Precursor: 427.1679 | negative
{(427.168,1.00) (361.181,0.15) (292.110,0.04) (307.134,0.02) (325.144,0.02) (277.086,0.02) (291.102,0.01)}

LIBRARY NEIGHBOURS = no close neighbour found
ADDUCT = [M+Cl]-
FORMULA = C22H29FO5
PRECURSOR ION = C22H29ClFO5-
CLASS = Lipids and lipid-like molecules > Steroids and steroid derivatives > Hydroxysteroids
SMILES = CC1CC2C3CCC4=CC(=O)C=CC4(C)C3(F)C(O)CC2(C)C1(O)C(=O)CO
INSTRUMENT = Orbitrap ID-X, MSn scans merged into one pseudo-MS2
COLLISION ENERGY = merged NCE 20/30/40/60
